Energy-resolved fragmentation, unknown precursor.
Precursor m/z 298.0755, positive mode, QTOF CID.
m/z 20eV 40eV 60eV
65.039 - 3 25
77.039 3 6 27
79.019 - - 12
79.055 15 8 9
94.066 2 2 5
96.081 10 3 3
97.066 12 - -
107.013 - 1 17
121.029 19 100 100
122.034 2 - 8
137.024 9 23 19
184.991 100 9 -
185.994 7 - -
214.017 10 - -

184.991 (C7H5O4S+) rules the low-energy spectrum, and 121.029 (C7H5O2+) rules the high-energy one.
Ion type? [M+H]+. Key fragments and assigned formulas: 184.991 C7H5O4S+; 121.029 C7H5O2+; 107.013 C6H3O2+; 97.066 C6H9O+; 79.055 C6H7+; 79.019 C5H3O+; 77.039 C6H5+; 65.039 C5H5+. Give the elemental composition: C13H15NO5S. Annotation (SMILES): O=S(=O)(c1ccc2c(c1)OCO2)N1CC2C(CO)C2C1.
